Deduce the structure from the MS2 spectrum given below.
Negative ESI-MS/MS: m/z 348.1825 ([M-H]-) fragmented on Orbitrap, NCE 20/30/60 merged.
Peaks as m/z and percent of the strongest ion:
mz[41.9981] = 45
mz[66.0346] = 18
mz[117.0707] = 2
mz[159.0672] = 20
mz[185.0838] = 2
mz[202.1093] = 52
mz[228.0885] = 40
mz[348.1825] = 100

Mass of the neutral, [M-H]- basis: 348.1825 + 1.0073 = 349.1898 Da
Filtering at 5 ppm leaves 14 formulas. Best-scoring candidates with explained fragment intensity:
C20H23N5O -1.4 ppm, 100%
C17H32FNOS2 -3.3 ppm, 59%
C17H24FN5O2 -4.7 ppm, 100%
Tied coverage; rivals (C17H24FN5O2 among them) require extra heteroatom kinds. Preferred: C20H23N5O, -1.4 ppm, RDBE 12.
Identify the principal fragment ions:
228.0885 C11H10N5O-, loss of C9H12
202.1093 C10H12N5-, loss of C10H10O
159.0672 C8H7N4-, loss of C12H15NO
66.0346 C4H4N-, loss of C16H18N4O
41.9981 CNO-, loss of C19H22N4; cyanate
Compound: CCC(C(=O)NCCNc1ccc(-n2cccc2)nn1)c1ccccc1; Formula: C20H23N5O
